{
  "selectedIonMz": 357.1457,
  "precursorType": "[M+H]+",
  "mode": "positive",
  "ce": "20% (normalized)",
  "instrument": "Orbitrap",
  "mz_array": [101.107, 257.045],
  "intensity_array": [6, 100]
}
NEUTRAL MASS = 356.1381
FORMULA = C20H24N2S2
PRECURSOR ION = C20H25N2S2+
FRAGMENTS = 257.045 C15H13S2+, 101.107 C5H13N2+
SMILES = CSc1ccc2c(c1)C(N1CCN(C)CC1)Cc1ccccc1S2
